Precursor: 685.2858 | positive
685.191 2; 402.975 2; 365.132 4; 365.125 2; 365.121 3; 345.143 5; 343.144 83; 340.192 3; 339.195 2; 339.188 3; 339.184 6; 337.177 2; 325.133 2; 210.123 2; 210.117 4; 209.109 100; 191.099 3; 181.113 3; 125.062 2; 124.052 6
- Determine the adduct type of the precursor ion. [2M+H]+
- Neutral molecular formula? C19H19FN2O3
- Top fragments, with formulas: 210.117 C11H15FN2O+; 209.109 C11H14FN2O+; 181.113 C10H14FN2+
- Propose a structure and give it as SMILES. c1(F)ccccc1N1CCC(N(C)C(=O)Cc2cccc(O)c2)C1=O
- Which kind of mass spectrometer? Bruker timsTOF Pro 2
- Energy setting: 20/40/60 eV combined
- Collision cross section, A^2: 237.4
